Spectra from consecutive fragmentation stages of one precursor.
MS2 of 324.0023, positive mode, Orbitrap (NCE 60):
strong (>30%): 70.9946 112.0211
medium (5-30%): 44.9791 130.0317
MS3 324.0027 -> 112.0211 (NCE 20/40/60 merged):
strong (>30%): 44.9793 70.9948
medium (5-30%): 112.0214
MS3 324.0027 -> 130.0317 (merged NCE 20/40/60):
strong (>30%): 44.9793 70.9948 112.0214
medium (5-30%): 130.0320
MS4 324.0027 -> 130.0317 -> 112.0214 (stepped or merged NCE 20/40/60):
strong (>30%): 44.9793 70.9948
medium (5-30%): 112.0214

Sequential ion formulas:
C13H11ClN3OS2+ -(C8H5ClN2OS)-> C5H6NS+
Which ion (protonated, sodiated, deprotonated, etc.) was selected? [M+H]+
Assigned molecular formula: C13H10ClN3OS2
Structure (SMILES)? Cc1nc(CSc2nnc(-c3ccc(Cl)cc3)o2)cs1
